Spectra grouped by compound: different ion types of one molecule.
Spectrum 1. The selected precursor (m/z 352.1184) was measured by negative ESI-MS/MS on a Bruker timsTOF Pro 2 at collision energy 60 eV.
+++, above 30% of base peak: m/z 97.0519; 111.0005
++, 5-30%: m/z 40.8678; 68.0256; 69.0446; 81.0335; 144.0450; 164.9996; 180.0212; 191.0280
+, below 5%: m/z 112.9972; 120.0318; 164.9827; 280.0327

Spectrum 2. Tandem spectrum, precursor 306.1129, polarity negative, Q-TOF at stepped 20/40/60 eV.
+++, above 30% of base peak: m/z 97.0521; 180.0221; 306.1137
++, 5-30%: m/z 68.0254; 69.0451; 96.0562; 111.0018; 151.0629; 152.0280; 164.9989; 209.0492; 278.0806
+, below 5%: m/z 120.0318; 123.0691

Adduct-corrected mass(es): 307.1202 from 352.1184 as [M+HCOO]-, 307.1202 from 306.1129 as [M-H]-.
FORMULA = C14H18ClN5O
FRAGMENTS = from the [M+HCOO]- precursor, 144.0450 C9H6NO-; 111.0005 C6H4Cl-; 97.0519 C3H5N4-; 69.0446 C3H5N2-; 68.0256 C2H2N3-
SMILES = CCn1ncnc1CNC(=O)NC(C)c1ccc(Cl)cc1
NAME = 1-[(1R)-1-(4-chlorophenyl)ethyl]-3-[(1-ethyl-1H-1,2,4-triazol-5-yl)methyl]urea
